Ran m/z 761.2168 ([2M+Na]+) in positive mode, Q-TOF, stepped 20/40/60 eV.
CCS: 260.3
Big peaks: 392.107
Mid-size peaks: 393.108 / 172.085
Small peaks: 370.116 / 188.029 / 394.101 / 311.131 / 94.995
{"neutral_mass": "369.1147", "formula": "C19H19N3O3S", "groups": "phenol; thioether; benzene ring", "smiles": "n1(C2CC2)c(SCc2cc(=O)oc3c(C)c(O)ccc23)nnc1C1CC1"}
